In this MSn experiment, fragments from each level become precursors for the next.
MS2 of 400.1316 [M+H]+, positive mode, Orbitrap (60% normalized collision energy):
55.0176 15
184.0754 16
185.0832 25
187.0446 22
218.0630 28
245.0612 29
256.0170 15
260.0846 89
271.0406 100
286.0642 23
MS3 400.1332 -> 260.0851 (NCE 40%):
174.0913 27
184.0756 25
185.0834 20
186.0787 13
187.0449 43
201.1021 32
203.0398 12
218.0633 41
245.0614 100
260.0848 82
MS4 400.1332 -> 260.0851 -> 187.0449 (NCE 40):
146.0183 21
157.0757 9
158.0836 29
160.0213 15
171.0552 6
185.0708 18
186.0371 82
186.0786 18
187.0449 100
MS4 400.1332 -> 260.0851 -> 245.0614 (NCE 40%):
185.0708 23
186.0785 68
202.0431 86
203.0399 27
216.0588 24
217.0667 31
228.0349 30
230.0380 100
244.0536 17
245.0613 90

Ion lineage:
C20H22N3O4S+ -(C7H8O3)-> C13H14N3OS+ -(CH3)-> C12H11N3OS+
So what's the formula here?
C20H21N3O4S
SMILES:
COc1ccc2[nH]c(C)c(-c3csc(NC(=O)C4CC(=O)OC4(C)C)n3)c2c1
